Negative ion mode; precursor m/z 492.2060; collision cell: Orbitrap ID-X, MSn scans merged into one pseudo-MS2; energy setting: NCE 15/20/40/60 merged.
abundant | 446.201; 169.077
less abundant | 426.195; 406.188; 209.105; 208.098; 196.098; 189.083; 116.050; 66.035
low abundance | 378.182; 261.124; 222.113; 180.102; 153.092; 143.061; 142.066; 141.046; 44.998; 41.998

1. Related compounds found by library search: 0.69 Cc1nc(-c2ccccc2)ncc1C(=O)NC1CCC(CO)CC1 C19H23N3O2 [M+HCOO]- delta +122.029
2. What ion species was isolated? [M+HCOO]-
3. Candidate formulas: C22H27F2N5O3 (-0.9 ppm), C16H35ClFN5O4S (-1.0 ppm), C19H40Cl2NO4P (+1.3 ppm), C15H32F3N7OS2 (+3.6 ppm), C21H32ClF2N3O3 (-5.0 ppm); 68 CHNOPSFCl formulas within 5 ppm
4. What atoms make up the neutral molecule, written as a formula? C22H27F2N5O3
5. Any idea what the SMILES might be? FC(C)(F)c1ccc(Cn2cc(CCNC(=O)C34CCC(C(=O)O)(CC3)CC4)nn2)nc1
